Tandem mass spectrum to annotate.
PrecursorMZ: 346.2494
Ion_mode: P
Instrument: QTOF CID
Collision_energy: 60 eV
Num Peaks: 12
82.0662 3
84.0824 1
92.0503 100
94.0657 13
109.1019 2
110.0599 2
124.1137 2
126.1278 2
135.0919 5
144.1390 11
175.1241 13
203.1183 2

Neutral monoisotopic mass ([M+H]+): 346.2494 - 1.0073 = 345.2421 Da
Even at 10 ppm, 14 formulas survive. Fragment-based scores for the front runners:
C13H31N9S -0.5 ppm, 82%
C20H31N3O2 +1.4 ppm, 99%
C17H32FN3O3 -1.9 ppm, 95%
C13H28FN9O +5.9 ppm, 98%
C16H27N9 +9.2 ppm, 92%
Tied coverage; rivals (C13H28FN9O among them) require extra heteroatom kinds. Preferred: C20H31N3O2, +1.4 ppm, RDBE 7.
Product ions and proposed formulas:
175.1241 C11H15N2+, loss of C9H17NO2
144.1390 C8H18NO+, loss of C12H14N2O
135.0919 C8H11N2+, loss of C12H21NO2
94.0657 C6H8N+, loss of C14H24N2O2
92.0503 C6H6N+, loss of C14H26N2O2
82.0662 C5H8N+, loss of C15H24N2O2
Which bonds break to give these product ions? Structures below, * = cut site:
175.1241 *C1CCCN(Cc2cccnc2)C1
144.1390 *N1CCC(C(C)CO)CC1
94.0657 *Cc1cccnc1
92.0503 *Cc1cccnc1
It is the C20H31N3O2 compound drawn as CC(CO)C1CCN(C(=O)C2CCCN(Cc3cccnc3)C2)CC1.
